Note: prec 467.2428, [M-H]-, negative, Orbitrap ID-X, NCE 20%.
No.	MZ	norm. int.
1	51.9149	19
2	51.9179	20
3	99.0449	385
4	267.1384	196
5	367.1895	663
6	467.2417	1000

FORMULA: C28H36O6
CLASS: Diphenylmethanes
SMILES: CCC(C)(Oc1ccc(C2(c3ccc(OC(C)(CC)C(=O)O)cc3)CCCCC2)cc1)C(=O)O
NAME: clinofibrate
